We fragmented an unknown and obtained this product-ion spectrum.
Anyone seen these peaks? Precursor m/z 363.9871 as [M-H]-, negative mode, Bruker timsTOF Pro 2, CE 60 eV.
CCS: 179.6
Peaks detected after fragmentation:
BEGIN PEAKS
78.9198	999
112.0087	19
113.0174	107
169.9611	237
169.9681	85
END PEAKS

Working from [M-H]-: M = 363.9871 + 1.0073 = 364.9944 Da.
Elemental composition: C13H12BrN5OS, -0.6 ppm, RDBE 10.
Fragment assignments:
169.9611 C6H5BrN-, loss of C7H6N4OS
78.9198 Br-, loss of C13H11N5OS; bromide
Q: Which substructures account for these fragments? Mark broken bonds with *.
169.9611 *Nc1ccc(Br)cc1
Candidate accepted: Cc1cn2nc(NCC(=O)Nc3ccc(Br)cc3)sc2n1, C13H12BrN5OS.
